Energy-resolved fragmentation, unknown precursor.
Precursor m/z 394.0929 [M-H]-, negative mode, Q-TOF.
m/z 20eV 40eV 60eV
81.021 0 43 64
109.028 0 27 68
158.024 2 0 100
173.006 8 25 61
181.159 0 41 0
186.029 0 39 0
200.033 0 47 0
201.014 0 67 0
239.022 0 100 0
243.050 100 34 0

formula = C17H13F4N5O2
smiles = COc1ccc(-n2ncc(C(=O)Nc3cc(C)cc(F)c3)c2C(F)(F)F)nn1
name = N-(3-fluoro-5-methylphenyl)-1-(6-methoxypyridazin-3-yl)-5-(trifluoromethyl)-1H-pyrazole-4-carboxamide
